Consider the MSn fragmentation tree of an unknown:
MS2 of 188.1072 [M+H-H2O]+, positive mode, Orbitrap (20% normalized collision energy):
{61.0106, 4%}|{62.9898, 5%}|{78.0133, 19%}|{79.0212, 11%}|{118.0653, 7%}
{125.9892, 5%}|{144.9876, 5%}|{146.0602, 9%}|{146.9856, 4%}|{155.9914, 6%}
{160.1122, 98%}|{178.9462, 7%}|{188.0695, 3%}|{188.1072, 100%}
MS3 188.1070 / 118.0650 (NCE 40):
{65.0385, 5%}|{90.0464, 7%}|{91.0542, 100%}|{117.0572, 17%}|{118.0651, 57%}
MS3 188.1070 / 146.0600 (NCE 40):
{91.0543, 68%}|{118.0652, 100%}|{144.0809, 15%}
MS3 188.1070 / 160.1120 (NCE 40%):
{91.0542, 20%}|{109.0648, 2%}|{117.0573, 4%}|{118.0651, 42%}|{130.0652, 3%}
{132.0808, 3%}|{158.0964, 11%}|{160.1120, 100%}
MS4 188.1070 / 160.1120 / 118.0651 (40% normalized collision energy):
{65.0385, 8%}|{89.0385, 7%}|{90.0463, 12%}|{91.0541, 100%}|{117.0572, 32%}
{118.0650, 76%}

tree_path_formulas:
C12H14NO+, minus C4H6O gives C8H8N+
C12H14NO+, minus C3H6 gives C9H8NO+
C12H14NO+, minus CO gives C11H14N+, minus C3H6 gives C8H8N+
Assigned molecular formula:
C12H15NO2
Which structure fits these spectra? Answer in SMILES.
O=C(O)Cc1ccccc1N1CCCC1
